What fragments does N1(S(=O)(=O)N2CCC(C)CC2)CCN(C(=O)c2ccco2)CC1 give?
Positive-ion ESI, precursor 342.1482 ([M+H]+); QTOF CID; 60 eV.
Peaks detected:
ms2 = [(95.013, 100), (98.097, 9), (68.050, 7), (84.069, 4), (83.061, 4), (112.040, 2)]
CCS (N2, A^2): 176.7
